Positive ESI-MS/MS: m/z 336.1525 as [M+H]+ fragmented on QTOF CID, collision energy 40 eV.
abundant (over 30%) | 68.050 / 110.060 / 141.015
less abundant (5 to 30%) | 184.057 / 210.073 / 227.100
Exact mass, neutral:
335.1445
Precursor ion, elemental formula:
C17H20F2N3O2+
Note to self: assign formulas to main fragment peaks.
227.100 C11H13F2N2O+; 210.073 C11H10F2NO+; 184.057 C9H8F2NO+; 141.015 C7H3F2O+; 110.060 C6H8NO+; 68.050 C4H6N+
Ion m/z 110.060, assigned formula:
C6H8NO+
To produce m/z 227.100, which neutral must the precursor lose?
C6H7NO
Which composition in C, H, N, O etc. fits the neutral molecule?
C17H19F2N3O2
In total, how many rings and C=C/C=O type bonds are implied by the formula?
9
Q: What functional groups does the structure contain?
amide, tertiary amine, benzene ring, piperazine, aryl fluoride
SMILES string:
N1(C(=O)c2c(F)cccc2F)CCN(Cc2c(C)noc2C)CC1
